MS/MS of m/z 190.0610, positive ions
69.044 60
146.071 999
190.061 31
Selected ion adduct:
[M+H]+
Neutral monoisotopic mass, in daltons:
189.0538
Formulas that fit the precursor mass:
C9H7N3O2 (-0.5 ppm), C6H11ClF3N (+2.7 ppm)
State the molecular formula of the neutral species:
C9H7N3O2
Output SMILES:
C(=O)(O)c1cc(-n2ccnc2)ccn1
Instrument:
Orbitrap ID-X
CE:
20% (normalized)
